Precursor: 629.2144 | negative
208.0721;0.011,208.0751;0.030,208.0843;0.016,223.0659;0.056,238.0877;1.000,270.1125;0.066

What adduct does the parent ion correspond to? [2M-H]-. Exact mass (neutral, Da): 315.1107. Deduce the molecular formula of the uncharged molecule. C17H17NO5. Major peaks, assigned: 270.1125 C16H16NO3-; 238.0877 C15H12NO2-; 223.0659 C14H9NO2-. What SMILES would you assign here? N(C(=O)c1ccc(OC)cc1OC)c1cccc(CC(=O)O)c1. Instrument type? Bruker timsTOF Pro 2. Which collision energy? 40 eV. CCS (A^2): 233.7.
